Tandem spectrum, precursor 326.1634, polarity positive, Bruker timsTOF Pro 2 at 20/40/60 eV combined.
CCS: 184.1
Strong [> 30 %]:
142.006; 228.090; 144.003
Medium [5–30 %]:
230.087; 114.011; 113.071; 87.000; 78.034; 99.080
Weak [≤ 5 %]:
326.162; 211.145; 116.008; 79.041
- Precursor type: [M+H]+
- Which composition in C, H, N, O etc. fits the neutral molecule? C16H24ClN3O2
- Which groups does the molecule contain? amide, piperazine, aryl chloride
- Structure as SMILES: Cn1cc(Cl)cc1C(=O)N1CCN(C(=O)CC(C)(C)C)CC1
